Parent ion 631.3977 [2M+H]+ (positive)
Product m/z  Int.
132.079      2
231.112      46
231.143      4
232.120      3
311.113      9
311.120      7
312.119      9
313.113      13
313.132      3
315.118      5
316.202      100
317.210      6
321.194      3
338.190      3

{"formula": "C18H25N3O2", "rdbe": "8", "smiles": "CC(C)CN1CC(C(=O)N2CCC(c3ccccn3)C2)CC1=O", "instrument": "Bruker timsTOF Pro 2", "collision_energy": "20/40/60 eV combined", "ccs": "251.3"}
